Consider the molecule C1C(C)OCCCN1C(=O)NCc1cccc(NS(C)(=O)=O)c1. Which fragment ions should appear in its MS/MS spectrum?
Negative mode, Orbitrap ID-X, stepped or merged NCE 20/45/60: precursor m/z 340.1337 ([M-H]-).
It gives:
- ABUNDANT [over 30%]: 340.1332	225.0334
- LESS ABUNDANT [5 to 30%]: 261.1478	147.0560	146.0482	76.9698	41.9981
- LOW ABUNDANCE [up to 5%]: 84.0814
